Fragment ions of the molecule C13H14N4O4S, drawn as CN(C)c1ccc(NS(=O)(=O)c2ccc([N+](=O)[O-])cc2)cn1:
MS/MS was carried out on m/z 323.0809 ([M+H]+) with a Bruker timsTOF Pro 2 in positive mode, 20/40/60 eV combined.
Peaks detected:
tall [above 30% of base peak]: 110.085, 122.072, 137.096, 323.082
medium [5-30%]: 95.062
short [below 5%]: 81.046
